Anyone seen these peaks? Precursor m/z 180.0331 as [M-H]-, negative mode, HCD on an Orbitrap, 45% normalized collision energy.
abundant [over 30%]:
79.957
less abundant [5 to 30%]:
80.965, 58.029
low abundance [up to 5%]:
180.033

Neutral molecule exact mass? 181.0409. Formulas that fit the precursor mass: C8H8ClN3 (-1.6 ppm), C6H4FN5O (+2.1 ppm), C5H11NO4S (-2.8 ppm), C6H12FNS2 (+4.7 ppm). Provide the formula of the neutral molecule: C5H11NO4S. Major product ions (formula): 80.965 HO3S-, 79.957 O3S-, 58.029 C2H4NO-. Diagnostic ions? 79.957 = SO3 radical anion. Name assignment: Acamprosate. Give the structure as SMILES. CC(=O)NCCCS(=O)(=O)O.
